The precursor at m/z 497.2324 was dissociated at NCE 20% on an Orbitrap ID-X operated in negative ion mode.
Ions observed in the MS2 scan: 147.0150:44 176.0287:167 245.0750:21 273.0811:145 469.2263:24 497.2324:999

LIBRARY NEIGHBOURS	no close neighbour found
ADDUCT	[M-H]-
CANDIDATE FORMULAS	C27H43ClO2S2 (+0.8 ppm), C22H38ClF3N4OS (-2.0 ppm), C22H35ClF4N4O2 (+2.4 ppm), C25H34N6O3S (-3.3 ppm), C28H35F5S (+3.4 ppm); 116 CHNOPSFCl formulas within 5 ppm
FORMULA	C25H34N6O3S
FRAGMENTS	273.0811 C13H13N4OS-, 176.0287 C8H6N3S-
SMILES	CNC(C)C(=O)NC(C(=O)N1CCCC1C(=O)Nc1snnc1-c1ccccc1)C1CCCCC1
